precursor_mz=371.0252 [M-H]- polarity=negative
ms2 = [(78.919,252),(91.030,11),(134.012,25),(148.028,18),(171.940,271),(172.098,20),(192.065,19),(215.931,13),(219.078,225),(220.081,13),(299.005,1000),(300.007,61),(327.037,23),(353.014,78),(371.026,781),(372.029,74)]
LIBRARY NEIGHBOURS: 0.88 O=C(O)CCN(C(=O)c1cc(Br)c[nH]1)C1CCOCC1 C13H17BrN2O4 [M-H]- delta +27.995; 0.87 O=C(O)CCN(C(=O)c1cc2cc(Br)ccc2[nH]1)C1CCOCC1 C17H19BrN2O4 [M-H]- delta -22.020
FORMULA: C14H17BrN2O5
DIAGNOSTIC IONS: 78.919 = bromide
RDBE: 7
SMILES: O=C(O)CCN(CC1CCCO1)C(=O)c1c[nH]c(=O)c(Br)c1
INSTRUMENT: Bruker timsTOF Pro 2
COLLISION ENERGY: stepped 20/40/60 eV
CCS: 178.2
